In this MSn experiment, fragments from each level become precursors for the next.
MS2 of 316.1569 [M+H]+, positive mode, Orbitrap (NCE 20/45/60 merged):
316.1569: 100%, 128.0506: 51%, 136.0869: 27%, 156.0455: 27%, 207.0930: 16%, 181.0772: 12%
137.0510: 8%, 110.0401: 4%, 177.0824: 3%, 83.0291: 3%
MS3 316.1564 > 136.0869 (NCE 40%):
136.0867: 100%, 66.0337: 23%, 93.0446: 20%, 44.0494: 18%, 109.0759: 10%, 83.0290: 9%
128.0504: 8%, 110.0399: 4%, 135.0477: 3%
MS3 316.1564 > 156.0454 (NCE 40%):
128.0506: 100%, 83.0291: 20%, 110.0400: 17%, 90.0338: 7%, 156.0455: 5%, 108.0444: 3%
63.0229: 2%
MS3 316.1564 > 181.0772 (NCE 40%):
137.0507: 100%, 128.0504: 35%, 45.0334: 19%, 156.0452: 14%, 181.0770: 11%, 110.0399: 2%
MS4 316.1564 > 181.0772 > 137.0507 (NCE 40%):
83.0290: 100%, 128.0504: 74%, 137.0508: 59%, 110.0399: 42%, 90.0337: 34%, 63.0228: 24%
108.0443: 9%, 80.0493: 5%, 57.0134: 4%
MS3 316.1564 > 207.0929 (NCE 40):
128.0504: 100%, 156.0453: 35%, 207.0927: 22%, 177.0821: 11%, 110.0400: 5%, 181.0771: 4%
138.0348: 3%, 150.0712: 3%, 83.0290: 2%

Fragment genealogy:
C16H19FN5O+ -(C9H9FN2O)-> C7H10N3+
C16H19FN5O+ -(C6H13FN4)-> C10H6NO+
C16H19FN5O+ -(C7H9N3)-> C9H10FN2O+ -(C2H4O)-> C7H6FN2+
C16H19FN5O+ -(C5H7N3)-> C11H12FN2O+
formula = C16H18FN5O
smiles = Cc1cnc(C(=O)N2CCN(c3ncncc3C)CC2)c(F)c1
